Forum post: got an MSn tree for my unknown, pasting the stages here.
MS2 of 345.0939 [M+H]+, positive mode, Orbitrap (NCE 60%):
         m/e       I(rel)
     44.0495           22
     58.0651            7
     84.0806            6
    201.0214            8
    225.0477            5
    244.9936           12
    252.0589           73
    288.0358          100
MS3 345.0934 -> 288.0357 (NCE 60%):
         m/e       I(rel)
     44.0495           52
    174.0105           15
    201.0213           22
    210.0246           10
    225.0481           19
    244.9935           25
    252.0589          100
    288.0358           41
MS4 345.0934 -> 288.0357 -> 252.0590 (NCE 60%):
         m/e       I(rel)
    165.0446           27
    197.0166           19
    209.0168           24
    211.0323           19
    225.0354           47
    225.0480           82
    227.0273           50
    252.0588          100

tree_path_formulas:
C17H18ClN4S+ -(C3H7N)-> C14H11ClN3S+ -(ClH)-> C14H10N3S+
Neutral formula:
C17H17ClN4S
Which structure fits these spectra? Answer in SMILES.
CN1CCN(c2ncnc3scc(-c4ccccc4Cl)c23)CC1
